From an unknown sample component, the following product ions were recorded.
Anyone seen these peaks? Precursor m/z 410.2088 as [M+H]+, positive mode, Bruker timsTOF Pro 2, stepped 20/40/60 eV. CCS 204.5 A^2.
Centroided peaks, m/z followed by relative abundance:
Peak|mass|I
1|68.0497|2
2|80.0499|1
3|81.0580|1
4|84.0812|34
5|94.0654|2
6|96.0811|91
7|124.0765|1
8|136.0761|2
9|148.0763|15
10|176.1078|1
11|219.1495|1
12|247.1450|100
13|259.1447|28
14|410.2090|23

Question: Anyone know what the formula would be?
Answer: C23H27N3O4
Question: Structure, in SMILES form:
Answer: COc1ccccc1NC(=O)CN1CCCCC1C(=O)Nc1ccc2c(c1)CCO2
